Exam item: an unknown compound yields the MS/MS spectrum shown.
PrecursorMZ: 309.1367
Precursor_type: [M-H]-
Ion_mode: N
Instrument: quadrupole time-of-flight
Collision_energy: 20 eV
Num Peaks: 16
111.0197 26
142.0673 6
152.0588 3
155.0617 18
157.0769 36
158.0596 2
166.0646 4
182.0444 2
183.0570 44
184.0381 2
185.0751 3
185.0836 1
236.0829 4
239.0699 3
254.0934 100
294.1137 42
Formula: C17H18N4O2
Smiles: CCc1noc(C)c1NC(=O)NCc1ccc2ncccc2c1
Name: 3-(3-ethyl-5-methyl-1,2-oxazol-4-yl)-1-[(quinolin-6-yl)methyl]urea
